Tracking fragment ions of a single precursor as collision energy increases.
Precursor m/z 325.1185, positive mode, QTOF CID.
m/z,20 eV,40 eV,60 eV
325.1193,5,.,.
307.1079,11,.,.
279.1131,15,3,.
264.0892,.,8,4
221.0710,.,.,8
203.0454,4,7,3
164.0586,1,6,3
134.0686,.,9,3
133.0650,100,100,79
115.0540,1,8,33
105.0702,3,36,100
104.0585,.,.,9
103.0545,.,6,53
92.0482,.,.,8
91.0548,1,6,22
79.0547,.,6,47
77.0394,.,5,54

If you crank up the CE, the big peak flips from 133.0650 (C9H9O+) to 105.0702 (C8H9+).
What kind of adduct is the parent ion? [M+H]+. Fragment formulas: 307.1079 C18H15N2O3+; 279.1131 C17H15N2O2+; 133.0650 C9H9O+; 115.0540 C9H7+; 105.0702 C8H9+; 103.0545 C8H7+; 91.0548 C7H7+; 79.0547 C6H7+. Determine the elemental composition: C18H16N2O4. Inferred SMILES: Cn1c(=O)oc2cc(NC(=O)C3OCCc4ccccc43)ccc21.
